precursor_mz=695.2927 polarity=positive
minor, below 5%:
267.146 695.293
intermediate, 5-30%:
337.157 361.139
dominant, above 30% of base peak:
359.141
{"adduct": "[2M+Na]+", "formula": "C17H24N2O3S", "smiles": "c1cccc(C2(C)CCN(C(=O)CN3CCCS3(=O)=O)CC2)c1", "instrument": "Bruker timsTOF Pro 2", "collision_energy": "20/40/60 eV combined", "ccs": "256.6"}
